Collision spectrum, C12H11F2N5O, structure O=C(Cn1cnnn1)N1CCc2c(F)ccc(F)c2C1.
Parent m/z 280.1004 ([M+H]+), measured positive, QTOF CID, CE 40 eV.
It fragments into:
127.035 [7] C7H5F2+
133.046 [16]
135.061 [3]
141.051 [14] C8H7F2+
148.057 [3]
151.036 [7] C9H5F2+
153.039 [22] C8H5F2N+
153.052 [15] C9H7F2+
166.049 [24] C9H6F2N+
168.063 [100] C9H8F2N+
182.079 [33] C10H10F2N+
183.078 [3]
